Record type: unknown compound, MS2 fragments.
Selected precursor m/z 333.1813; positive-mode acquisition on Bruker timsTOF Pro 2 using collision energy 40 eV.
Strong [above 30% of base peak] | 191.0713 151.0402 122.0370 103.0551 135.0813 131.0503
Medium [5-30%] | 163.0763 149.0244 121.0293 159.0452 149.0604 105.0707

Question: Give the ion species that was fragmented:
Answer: [M+H]+
Question: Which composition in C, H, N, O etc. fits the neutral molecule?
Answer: C18H24N2O4
Question: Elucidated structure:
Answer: C=CCOc1ccc(C(=O)N2CCC(C(=O)N(C)C)C2)cc1OC
